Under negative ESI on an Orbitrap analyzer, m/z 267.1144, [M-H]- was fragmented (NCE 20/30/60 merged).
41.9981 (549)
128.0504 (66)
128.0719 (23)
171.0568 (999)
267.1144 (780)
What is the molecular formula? C16H16N2O2. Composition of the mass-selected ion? C16H15N2O2-. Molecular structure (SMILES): O=C(NC1C=CC(CO)C1)c1cccc2cnccc12.
